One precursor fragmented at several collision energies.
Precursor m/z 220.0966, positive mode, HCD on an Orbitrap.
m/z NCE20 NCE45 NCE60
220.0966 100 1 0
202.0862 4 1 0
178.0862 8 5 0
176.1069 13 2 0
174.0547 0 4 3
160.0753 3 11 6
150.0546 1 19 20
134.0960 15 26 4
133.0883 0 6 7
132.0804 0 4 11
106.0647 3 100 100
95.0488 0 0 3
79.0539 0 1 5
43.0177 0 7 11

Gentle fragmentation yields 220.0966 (C12H14NO3+) as the main ion, while stronger fragmentation makes 106.0647 (C7H8N+) the main ion.
Question: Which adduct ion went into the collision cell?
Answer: [M+H]+
Question: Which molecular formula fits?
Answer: C12H13NO3
Question: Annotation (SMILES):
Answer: CC(=O)N1CCCc2cc(C(=O)O)ccc21
